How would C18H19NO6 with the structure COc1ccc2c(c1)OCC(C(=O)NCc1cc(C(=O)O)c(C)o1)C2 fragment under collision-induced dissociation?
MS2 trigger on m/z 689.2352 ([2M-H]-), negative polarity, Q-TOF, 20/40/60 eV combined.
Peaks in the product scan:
MZ:
344.114 110.061 164.071 300.124
INTENSITY:
100 19 5 4
ann:
[C18H18NO6-] [C6H8NO-] [C9H10NO2-] [C17H18NO4-]
Ion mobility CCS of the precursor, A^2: 255.7
